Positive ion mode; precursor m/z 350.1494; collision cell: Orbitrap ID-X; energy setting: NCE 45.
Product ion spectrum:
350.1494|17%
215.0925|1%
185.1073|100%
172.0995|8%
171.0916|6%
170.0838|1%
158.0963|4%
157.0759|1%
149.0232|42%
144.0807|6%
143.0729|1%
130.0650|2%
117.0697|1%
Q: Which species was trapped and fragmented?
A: [M+H]+
Q: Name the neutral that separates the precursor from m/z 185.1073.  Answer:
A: C8H7NO3
Q: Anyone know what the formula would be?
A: C20H19N3O3
Q: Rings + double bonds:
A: 13
Q: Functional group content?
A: amide; benzene ring; pyrazole
Q: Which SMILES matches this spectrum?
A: Cn1nccc1-c1ccc(CCNC(=O)c2ccc3c(c2)OCO3)cc1
